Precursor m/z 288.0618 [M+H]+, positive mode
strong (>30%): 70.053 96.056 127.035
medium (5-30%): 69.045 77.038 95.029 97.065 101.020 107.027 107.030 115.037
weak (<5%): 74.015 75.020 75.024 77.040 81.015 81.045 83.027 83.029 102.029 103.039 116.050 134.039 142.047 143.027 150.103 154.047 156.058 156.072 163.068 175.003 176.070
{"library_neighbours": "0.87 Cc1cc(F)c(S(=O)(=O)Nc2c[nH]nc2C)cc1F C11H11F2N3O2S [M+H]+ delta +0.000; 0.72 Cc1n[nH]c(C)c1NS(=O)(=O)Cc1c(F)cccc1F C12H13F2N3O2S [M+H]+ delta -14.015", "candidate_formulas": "C9H5F4N7 (+0.9 ppm), C11H11F2N3O2S (+1.8 ppm), C14H13N3S2 (-2.0 ppm); 41 CHNOPSFCl formulas within 10 ppm", "formula": "C11H11F2N3O2S", "fragments": "127.035 C7H5F2+; 95.029 C6H4F+; 69.045 C3H5N2+", "diagnostic_ions": "77.038 = phenyl", "smiles": "Cc1cc(S(=O)(=O)Nc2c[nH]nc2C)c(F)cc1F", "name": "2,4-difluoro-5-methyl-N-(3-methyl-1H-pyrazol-4-yl)benzene-1-sulfonamide", "instrument": "Bruker timsTOF Pro 2", "collision_energy": "60 eV", "ccs": "165.4"}
